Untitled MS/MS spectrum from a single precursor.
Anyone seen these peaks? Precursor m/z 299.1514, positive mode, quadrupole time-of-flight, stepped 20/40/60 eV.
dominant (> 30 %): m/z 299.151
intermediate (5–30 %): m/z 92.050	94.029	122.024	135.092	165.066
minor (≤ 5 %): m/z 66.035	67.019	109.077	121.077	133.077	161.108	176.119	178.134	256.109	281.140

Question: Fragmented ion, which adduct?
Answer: [M+H]+
Question: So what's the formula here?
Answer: C16H18N4O2
Question: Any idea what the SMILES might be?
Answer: c1(C)ccnc(N2CCN(C(=O)c3cc[nH]c(=O)c3)CC2)c1
